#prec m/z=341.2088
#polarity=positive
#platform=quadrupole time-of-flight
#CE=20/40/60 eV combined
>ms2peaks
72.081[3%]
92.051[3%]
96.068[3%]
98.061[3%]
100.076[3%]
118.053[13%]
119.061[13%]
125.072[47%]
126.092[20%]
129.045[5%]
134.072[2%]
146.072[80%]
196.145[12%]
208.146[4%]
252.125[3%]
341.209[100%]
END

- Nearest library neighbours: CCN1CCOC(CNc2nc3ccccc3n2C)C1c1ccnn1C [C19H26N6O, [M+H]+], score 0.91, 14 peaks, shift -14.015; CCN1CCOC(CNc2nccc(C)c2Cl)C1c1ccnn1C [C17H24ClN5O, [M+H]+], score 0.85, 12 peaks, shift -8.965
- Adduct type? [M+H]+
- Monoisotopic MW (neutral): 340.2012
- What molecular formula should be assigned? C18H24N6O
- Fragment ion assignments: 208.146 C11H18N3O+, 196.145 C10H18N3O+, 146.072 C8H8N3+, 129.045 C8H5N2+, 126.092 C7H12NO+, 125.072 C6H9N2O+, 119.061 C7H7N2+, 118.053 C7H6N2+
- Structure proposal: CCN1CCOC(CNc2nc3ccccc3[nH]2)C1c1ccnn1C
